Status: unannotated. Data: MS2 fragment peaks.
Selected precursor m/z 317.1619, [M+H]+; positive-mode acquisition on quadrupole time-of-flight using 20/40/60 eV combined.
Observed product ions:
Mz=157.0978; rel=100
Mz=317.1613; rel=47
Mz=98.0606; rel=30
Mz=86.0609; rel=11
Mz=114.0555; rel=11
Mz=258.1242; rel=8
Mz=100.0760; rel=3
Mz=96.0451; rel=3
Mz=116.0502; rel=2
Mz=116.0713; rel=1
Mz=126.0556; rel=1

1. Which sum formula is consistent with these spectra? C16H20N4O3
2. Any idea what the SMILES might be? CNC(=O)C1CN(CC(=O)NCc2cccc(C#N)c2)CCO1
